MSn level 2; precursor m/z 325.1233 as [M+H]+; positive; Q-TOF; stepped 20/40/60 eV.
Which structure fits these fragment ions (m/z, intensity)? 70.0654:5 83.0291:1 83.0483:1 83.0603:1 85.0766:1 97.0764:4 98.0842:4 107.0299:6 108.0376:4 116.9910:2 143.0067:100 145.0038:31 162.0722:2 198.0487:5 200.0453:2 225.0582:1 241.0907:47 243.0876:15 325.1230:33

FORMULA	C15H18ClFN4O
GROUPS	tertiary amine; benzene ring; piperazine; aryl fluoride; aryl chloride
SMILES	Cc1nc(CN2CCN(Cc3ccc(F)cc3Cl)CC2)no1
